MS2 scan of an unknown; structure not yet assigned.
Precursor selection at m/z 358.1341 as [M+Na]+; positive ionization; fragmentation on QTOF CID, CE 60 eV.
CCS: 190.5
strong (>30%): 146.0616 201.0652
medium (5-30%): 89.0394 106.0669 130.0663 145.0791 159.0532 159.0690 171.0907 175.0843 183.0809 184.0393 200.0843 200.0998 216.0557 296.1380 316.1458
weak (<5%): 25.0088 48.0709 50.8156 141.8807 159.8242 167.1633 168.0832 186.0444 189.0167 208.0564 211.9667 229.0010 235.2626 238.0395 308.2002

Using [M+Na]+, the arithmetic 358.1341 - 22.9892 gives 335.1449 Da for M.
Mass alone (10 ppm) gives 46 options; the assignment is C17H19F2N3O2, error +1.0 ppm, RDBE 9.
Reading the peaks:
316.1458 C17H19FN3O2+, loss of FNa
296.1380 C15H19N3NaO2+, loss of C2F2
201.0652 C11H9N2O2+, loss of C6H10F2NNa
200.0998 C9H12F2N3+, loss of C8H7NaO2
186.0444 C5H7F2N3NaO+, loss of C12H12O
184.0393 C11H6NO2+, loss of C6H13F2N2Na
130.0663 C6H9FNO+, loss of C11H10FN2NaO
Parts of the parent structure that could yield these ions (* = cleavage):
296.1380 *CCCCN(*)C(=O)c1cc(=O)n(-c2ccc(C)cc2)[nH]1
201.0652 *C(=O)c1cc(=O)n(-c2ccc(C)cc2)[nH]1
Conclusion: 5-[2-(difluoromethyl)piperidine-1-carbonyl]-2-(4-methylphenyl)-2,3-dihydro-1H-pyrazol-3-one, C17H19F2N3O2, Cc1ccc(-n2[nH]c(C(=O)N3CCCCC3C(F)F)cc2=O)cc1.
